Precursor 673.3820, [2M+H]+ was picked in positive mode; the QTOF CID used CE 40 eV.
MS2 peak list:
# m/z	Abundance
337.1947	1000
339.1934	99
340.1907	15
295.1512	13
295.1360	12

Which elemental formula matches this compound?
C18H28N2O2S
Parent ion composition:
C36H57N4O4S2+
What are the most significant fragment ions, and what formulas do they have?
337.1947 C18H29N2O2S+
